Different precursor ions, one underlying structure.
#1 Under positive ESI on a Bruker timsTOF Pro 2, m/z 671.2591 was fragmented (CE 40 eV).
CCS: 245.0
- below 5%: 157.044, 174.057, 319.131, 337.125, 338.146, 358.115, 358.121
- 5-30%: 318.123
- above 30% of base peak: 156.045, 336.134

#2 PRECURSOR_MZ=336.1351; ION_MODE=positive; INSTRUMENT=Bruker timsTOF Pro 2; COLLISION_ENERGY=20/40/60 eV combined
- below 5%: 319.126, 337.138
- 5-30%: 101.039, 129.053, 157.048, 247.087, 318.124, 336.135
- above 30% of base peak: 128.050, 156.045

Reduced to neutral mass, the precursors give 335.1259 from 671.2591 as [2M+H]+; 335.1278 from 336.1351 as [M+H]+.
formula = C19H17N3O3
fragments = from the [M+H]+ precursor, 318.124 C19H16N3O2+; 247.087 C16H11N2O+; 156.045 C10H6NO+; 128.050 C9H6N+; 101.039 C8H5+
smiles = NC(=O)CCOc1ccc(NC(=O)c2cccc3cccnc23)cc1
name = N-[4-(2-carbamoylethoxy)phenyl]quinoline-8-carboxamide
